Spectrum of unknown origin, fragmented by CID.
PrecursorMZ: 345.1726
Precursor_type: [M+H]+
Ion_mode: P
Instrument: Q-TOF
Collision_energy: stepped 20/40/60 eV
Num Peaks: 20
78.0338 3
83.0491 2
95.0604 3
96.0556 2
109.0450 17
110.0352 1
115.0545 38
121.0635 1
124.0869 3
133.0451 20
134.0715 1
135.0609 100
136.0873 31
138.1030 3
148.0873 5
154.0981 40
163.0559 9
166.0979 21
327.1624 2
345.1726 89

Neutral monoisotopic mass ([M+H]+): 345.1726 - 1.0073 = 344.1653 Da
55 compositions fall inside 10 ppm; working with C18H21FN4O2 (+1.4 ppm; RDBE 10).
So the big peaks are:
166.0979 C8H12N3O+, loss of C10H10FNO
163.0559 C10H8FO+, loss of C8H14N4O
154.0981 C7H12N3O+, loss of C11H10FNO
148.0873 C8H10N3+, loss of C10H12FNO2
136.0873 C7H10N3+, loss of C11H12FNO2
135.0609 C9H8F+, loss of C9H14N4O2
133.0451 C9H6F+, loss of C9H16N4O2
115.0545 C9H7+, loss of C9H15FN4O2
109.0450 C7H6F+, loss of C11H16N4O2; fluorobenzyl
These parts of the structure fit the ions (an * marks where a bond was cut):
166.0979 *CC1CCOC1c1nnc(C)[nH]1
163.0559 *C(=O)C1(c2ccccc2F)CC1
154.0981 *C1CCOC1c1nnc(C)[nH]1
135.0609 *C1(c2ccccc2F)CC1
Final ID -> Cc1nnc(C2OCCC2CNC(=O)C2(c3ccccc3F)CC2)[nH]1 | C18H21FN4O2
